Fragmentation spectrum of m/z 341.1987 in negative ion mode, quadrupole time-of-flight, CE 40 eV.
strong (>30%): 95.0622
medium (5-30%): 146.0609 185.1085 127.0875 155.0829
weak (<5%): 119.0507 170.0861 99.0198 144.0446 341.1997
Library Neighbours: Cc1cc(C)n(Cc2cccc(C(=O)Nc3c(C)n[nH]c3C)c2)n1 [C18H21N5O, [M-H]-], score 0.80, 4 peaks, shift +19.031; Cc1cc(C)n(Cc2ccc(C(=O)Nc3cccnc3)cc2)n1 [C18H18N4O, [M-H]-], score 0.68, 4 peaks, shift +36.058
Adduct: [M-H]-
Formula: C19H26N4O2
Fragments: 185.1085 C12H13N2-, 146.0609 C9H8NO-, 95.0622 C5H7N2-
Smiles: Cc1cc(C)n(Cc2ccc(C(=O)NCC(=O)NC(C)(C)C)cc2)n1
